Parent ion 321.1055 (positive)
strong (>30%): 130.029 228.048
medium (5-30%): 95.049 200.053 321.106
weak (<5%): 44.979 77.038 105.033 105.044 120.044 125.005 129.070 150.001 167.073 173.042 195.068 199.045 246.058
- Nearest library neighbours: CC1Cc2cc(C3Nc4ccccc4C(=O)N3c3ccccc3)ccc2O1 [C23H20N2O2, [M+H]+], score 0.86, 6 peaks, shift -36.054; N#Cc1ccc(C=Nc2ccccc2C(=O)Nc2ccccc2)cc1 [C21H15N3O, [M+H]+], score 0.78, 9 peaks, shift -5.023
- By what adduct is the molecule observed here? [M+H]+
- Possible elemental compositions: C19H16N2OS (-0.3 ppm), C9H20ClF2N4O2P (+0.6 ppm), C11H18ClFN6S (-1.2 ppm), C10H22ClFN2O4S (+2.9 ppm); 33 CHNOPSFCl formulas within 5 ppm
- Composition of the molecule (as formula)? C19H16N2OS
- What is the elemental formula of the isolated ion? C19H17N2OS+
- Fragmentation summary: 228.048 C13H10NOS+; 200.053 C12H10NS+; 130.029 C8H4NO+; 120.044 C7H6NO+; 77.038 C6H5+
- Any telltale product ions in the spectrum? 105.033 = benzoyl, 77.038 = phenyl
- What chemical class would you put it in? Organoheterocyclic compounds > Diazanaphthalenes > Benzodiazines
- Give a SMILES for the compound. Cc1ccc(C2Nc3ccccc3C(=O)N2c2ccccc2)s1
- Which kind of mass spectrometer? Orbitrap ID-X
- Energy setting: stepped or merged NCE 15/20/60
